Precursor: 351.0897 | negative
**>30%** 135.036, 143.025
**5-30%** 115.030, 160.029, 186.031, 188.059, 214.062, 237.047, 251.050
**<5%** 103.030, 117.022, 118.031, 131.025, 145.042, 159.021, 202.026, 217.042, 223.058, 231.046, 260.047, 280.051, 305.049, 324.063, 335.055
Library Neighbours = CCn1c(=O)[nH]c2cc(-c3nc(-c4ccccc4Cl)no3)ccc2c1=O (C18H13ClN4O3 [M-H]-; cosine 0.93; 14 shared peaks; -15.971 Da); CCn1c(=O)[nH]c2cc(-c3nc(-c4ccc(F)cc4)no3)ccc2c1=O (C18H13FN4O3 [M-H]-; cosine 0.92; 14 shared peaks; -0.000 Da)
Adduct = [M-H]-
Neutral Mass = 352.0972
Candidate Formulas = C11H21N4O5PS (-0.1 ppm), C18H13FN4O3 (-0.5 ppm), C17H20O6S (-3.1 ppm); 108 CHNOPSFCl formulas within 10 ppm
Formula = C18H13FN4O3
Precursor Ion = C18H12FN4O3-
Smiles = CCn1c(=O)[nH]c2cc(-c3nc(-c4ccccc4F)no3)ccc2c1=O
Instrument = Bruker timsTOF Pro 2
Collision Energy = 60 eV
Ccs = 184.9
